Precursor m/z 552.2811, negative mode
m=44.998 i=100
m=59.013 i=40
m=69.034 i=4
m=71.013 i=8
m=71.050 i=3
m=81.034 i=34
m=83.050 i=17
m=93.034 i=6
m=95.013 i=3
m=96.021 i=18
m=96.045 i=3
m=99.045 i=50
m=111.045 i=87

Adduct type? [M+HCOO]-
So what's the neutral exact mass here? 507.2832
Predicted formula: C27H41NO8
Formula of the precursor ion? C28H42NO10-
Which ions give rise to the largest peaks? 111.045 C6H7O2-; 99.045 C5H7O2-; 44.998 CHO2-
Which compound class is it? Lipids and lipid-like molecules > Fatty Acyls
Natural-product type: Fatty acids; Fatty amides; N-acyl amines
Key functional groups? ester; amide; alcohol; epoxide
Structure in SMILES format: CC(=O)OC(C)C=CC(=O)NC1CC(C)C(CC=C(C)C=CC2OC(C)(O)CC3(CO3)C2O)OC1C
Found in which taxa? Burkholderia thailandensis
Instrument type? Orbitrap ID-X
Collision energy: NCE 60%
